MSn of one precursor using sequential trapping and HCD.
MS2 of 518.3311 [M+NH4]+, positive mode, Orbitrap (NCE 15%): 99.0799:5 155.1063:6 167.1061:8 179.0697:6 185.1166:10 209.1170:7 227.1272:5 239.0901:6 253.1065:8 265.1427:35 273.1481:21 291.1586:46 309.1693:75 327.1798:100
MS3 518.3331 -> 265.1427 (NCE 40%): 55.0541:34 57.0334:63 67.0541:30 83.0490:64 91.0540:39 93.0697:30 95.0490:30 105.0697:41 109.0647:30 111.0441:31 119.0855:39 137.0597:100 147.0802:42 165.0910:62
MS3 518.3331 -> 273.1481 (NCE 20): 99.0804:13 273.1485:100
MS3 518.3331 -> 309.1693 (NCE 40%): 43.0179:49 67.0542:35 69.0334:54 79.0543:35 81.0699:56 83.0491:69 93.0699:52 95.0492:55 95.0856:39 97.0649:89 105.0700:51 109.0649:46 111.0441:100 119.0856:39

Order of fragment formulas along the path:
C26H48NO9+ -(C11H27NO5)-> C15H21O4+
C26H48NO9+ -(C9H27NO6)-> C17H21O3+
C26H48NO9+ -(C9H23NO4)-> C17H25O5+
Q: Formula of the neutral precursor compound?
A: C26H44O9
Q: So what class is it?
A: Lipids and lipid-like molecules > Fatty Acyls > Fatty acids and conjugates
Q: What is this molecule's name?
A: Mupirocin
Q: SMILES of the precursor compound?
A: C(=O)(O)CCCCCCCCOC(=O)C=C(C)CC1OCC(CC2OC2C(C)C(C)O)C(O)C1O
Q: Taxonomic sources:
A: Pseudomonas fluorescens
